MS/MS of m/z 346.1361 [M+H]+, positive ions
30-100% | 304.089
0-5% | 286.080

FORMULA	C18H17F2N3O2
SMILES	C(=O)(OC(C)C)c1cnn2c(C(F)F)cc(-c3ccc(C)cc3)nc12
INSTRUMENT	Orbitrap ID-X
COLLISION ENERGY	NCE 20
